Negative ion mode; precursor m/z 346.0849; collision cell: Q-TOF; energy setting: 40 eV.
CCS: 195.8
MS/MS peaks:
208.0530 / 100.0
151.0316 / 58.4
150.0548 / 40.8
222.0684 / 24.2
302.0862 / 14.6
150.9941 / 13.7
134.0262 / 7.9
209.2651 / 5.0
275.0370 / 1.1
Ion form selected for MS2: [M-H]-. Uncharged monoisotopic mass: 347.0924. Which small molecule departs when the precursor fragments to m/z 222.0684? C6H4O3. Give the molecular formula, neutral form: C18H18ClNO4. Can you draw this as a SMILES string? Cc1oc(CN(C)C(=O)C2(c3ccc(Cl)cc3)CC2)cc1C(=O)O.
